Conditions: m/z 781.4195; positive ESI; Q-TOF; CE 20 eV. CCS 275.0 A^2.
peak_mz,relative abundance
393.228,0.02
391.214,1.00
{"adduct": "[2M+H]+", "formula": "C23H26N4O2", "fragments": "391.214 C23H27N4O2+"}
